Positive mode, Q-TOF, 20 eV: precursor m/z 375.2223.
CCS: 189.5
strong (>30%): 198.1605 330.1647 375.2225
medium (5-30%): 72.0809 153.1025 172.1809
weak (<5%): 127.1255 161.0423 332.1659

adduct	[M+H]+
formula	C20H30N4OS
smiles	CC(NC(=O)NC1CCN(CCN(C)C)CC1)c1cc2ccccc2s1
